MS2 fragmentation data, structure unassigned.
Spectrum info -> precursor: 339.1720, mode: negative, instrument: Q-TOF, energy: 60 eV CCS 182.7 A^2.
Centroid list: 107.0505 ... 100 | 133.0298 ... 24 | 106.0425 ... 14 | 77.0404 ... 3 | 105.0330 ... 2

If [M-H]- is correct, the neutral compound is 339.1720 + 1.0073 = 340.1793 Da.
Mass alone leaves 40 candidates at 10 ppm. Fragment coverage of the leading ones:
C20H24N2O3 +1.7 ppm, 100%
C18H29O4P -3.1 ppm, 100%
C19H29ClO3 -3.7 ppm, 100%
C16H20N8O +9.6 ppm, 100%
On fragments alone C20H24N2O3 and C18H29O4P are a draw. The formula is C20H24N2O3 (+1.7 ppm, RDBE 10).
Reading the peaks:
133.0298 C8H5O2-, loss of C12H18N2O
107.0505 C7H7O-, loss of C13H16N2O2
106.0425 C7H6O-, loss of C13H17N2O2
Bond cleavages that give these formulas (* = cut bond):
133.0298 *C(=O)Cc1ccccc1O
107.0505 *Cc1ccccc1O
106.0425 *Cc1ccccc1O
So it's O=C(Cc1ccccc1O)NCC1CN(Cc2ccccc2)CCO1, which fits C20H24N2O3.
